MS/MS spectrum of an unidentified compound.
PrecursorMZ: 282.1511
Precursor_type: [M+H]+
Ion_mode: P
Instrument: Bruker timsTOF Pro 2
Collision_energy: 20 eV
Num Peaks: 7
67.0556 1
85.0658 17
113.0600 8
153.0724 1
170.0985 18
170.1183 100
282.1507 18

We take [M+H]+, so the intact neutral weighs 282.1511 - 1.0073 = 281.1438 Da.
formula_candidates=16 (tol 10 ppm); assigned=C15H20FNO3; error=+3.9 ppm; rdbe=6
Candidate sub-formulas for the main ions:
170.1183 C9H16NO2+, loss of C6H5FO
170.0985 C9H13FNO+, loss of C6H8O2
113.0600 C6H9O2+, loss of C9H12FNO
85.0658 C5H9O+, loss of C10H12FNO2
Matched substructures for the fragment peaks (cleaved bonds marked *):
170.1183 *C(C)CNC(=O)C1CCOCC1
170.0985 *NCC(C)Oc1ccc(F)cc1
113.0600 *C(=O)C1CCOCC1
85.0658 *C1CCOCC1
What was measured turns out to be CC(CNC(=O)C1CCOCC1)Oc1ccc(F)cc1, i.e. C15H20FNO3.
